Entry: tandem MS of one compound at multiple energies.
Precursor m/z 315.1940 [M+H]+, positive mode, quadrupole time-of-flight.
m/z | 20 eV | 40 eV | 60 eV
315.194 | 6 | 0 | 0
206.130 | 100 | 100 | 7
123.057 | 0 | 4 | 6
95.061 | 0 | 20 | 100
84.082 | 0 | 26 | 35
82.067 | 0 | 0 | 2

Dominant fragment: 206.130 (C11H16N3O+) at low energy, 95.061 (C5H7N2+) at high energy.
What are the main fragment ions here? 206.130 C11H16N3O+, 95.061 C5H7N2+, 84.082 C5H10N+. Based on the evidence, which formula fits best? C16H22N6O. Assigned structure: Cn1nccc1CC(=O)N1CCCC1Cn1cc(C2CC2)nn1.
